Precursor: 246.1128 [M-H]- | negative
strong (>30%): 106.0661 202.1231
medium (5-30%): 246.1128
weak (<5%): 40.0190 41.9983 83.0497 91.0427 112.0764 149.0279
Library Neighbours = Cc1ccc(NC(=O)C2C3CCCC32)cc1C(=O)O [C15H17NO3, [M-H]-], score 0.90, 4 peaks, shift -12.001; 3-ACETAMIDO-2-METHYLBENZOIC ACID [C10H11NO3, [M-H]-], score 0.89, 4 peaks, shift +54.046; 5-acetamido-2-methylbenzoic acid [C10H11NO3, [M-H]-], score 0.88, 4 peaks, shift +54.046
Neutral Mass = 247.1208
Formula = C14H17NO3
Fragments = 202.1231 C13H16NO-; 106.0661 C7H8N-
Neutral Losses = CO2 (carbon dioxide) to 202.1231
Smiles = Cc1cc(NC(=O)C2CCCC2)ccc1C(=O)O
Instrument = Orbitrap ID-X, MSn scans merged into one pseudo-MS2
Collision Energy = merged NCE 20/30/40/60
